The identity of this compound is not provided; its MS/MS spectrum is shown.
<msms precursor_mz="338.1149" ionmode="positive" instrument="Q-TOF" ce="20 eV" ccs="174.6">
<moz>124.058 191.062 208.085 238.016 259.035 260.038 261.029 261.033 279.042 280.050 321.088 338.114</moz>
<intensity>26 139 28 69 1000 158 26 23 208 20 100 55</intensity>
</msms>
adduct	[M+NH4]+
precursor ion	C13H19F3N3O2S+
formula	C13H15F3N2O2S
rdbe	6
smiles	CC(C)N(CCC#N)S(=O)(=O)c1ccc(C(F)(F)F)cc1
